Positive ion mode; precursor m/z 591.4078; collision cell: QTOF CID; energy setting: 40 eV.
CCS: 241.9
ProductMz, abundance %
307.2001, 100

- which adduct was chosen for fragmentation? [2M+Na]+
- Neutral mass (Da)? 284.2100
- Provide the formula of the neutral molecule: C15H28N2O3
- Which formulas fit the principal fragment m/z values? 307.2001 C15H28N2NaO3+
- Does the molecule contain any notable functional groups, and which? alcohol; urea; piperidine
- Translate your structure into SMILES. O=C(NC1CCCCCC1)N1CCC(OCCO)CC1
